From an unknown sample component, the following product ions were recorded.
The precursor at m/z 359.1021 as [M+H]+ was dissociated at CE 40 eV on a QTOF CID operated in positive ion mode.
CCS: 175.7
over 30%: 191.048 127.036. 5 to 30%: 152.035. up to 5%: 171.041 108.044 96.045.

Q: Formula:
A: C16H14F4N2O3
Q: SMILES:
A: O=C(NC(CC(F)(F)F)c1ccc(F)cc1)c1noc2c1COCC2
